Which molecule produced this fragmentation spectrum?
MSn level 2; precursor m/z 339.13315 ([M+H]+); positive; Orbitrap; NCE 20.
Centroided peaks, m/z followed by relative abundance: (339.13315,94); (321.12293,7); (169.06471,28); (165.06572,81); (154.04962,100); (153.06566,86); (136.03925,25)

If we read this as [M+H]+, the neutral should be 339.13315 - 1.0073 = 338.1259 Da.
35 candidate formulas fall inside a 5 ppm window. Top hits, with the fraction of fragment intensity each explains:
C13H19N6O3P +0.7 ppm, 98%
C9H16F2N8O4 -1.1 ppm, 100%
C12H15FN8O3 +2.2 ppm, 98%
C19H18N2O4 -2.3 ppm, 100%
C10H20FN6O4P -2.6 ppm, 100%
Parsimony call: C19H18N2O4 (-2.3 ppm, RDBE 12) beats C9H16F2N8O4, which covers the fragments equally but needs more heteroatom kinds.
Taking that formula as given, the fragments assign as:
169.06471 C12H9O+, loss of C7H10N2O3
165.06572 C8H9N2O2+, loss of C11H10O2
154.04962 C7H8NO3+, loss of C12H11NO
153.06566 C7H9N2O2+, loss of C12H10O2
136.03925 C7H6NO2+, loss of C12H13NO2
Possible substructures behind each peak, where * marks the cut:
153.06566 *N(*)C(=O)c1cccn(C)c1=O
136.03925 *C(=O)c1cccn(C)c1=O
Compound: Cn1cccc(C(=O)N2CCC3(CC2)OC(=O)c2ccccc23)c1=O; Formula: C19H18N2O4
